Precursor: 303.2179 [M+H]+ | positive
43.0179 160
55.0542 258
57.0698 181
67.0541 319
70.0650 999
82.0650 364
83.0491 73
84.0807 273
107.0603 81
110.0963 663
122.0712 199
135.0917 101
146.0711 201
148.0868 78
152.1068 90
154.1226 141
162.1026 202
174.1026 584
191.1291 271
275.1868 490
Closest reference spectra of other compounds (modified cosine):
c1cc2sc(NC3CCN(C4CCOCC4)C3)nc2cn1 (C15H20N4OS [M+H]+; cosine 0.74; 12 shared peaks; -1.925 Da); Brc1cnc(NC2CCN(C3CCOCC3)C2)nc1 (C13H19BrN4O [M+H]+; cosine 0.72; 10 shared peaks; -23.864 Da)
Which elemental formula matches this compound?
C17H26N4O
MS2 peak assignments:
174.1026 C10H12N3+, 110.0963 C7H12N+, 70.0650 C4H8N+
SMILES:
c1nc(NC2CCN(C3CCOCC3)C2)cc(C2CCC2)n1
MS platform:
Orbitrap ID-X
CE:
NCE 60
